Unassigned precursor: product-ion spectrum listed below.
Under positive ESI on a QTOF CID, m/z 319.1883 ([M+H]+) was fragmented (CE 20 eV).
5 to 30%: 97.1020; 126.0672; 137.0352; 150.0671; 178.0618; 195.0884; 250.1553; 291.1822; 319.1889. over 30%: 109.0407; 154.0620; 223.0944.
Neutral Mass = 318.1804
Fragments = 223.0944 C8H11N6O2+; 150.0671 C7H8N3O+; 126.0672 C5H8N3O+; 109.0407 C5H5N2O+; 97.1020 C7H13+
Formula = C15H22N6O2
Smiles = Cc1nnc(Cn2nnc(C(=O)NC(C)C3CCCC3)c2C)o1
